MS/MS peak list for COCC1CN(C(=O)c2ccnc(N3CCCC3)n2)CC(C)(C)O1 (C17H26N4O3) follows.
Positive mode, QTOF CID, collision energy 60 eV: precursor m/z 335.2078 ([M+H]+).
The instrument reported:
MZ 106.0409 INT 100 (C5H4N3+)
MZ 148.0877 INT 60 (C8H10N3+)
MZ 94.0410 INT 21 (C4H4N3+)
MZ 79.0304 INT 19 (C4H3N2+)
MZ 119.0611 INT 10 (C7H7N2+)
MZ 120.0575 INT 7 (C6H6N3+)
MZ 150.1030 INT 6 (C8H12N3+)
MZ 108.0564 INT 6 (C5H6N3+)
MZ 133.0702 INT 5
MZ 192.1502 INT 3 (C11H18N3+)
MZ 84.0816 INT 3 (C5H10N+)
MZ 146.0721 INT 2 (C8H8N3+)
